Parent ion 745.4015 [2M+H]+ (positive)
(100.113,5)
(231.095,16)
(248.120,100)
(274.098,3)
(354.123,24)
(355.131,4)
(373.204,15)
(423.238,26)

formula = C20H25FN4O2
groups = amide, nitrile, urea, benzene ring, piperidine, aryl fluoride
smiles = N#Cc1cc(C(=O)N2CCC(NC(=O)NC3CCCCC3)CC2)ccc1F
instrument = Bruker timsTOF Pro 2
collision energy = 40 eV
ccs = 268.3
